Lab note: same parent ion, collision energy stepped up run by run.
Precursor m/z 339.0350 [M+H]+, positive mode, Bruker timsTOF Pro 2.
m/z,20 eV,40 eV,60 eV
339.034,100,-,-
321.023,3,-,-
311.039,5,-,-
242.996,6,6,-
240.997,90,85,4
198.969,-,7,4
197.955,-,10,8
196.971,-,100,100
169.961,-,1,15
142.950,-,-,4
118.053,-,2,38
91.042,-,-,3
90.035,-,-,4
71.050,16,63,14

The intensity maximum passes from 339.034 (C14H16BrN2O3+) at low energy to 196.971 (C7H6BrN2+) at high energy.
Interpreted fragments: 240.997 C9H10BrN2O+, 196.971 C7H6BrN2+, 169.961 C6H5BrN+, 71.050 C4H7O+
Give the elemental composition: C14H15BrN2O3
Top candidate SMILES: O=C(Nc1cc(Br)ccc1C1=NCCO1)C1CCCO1
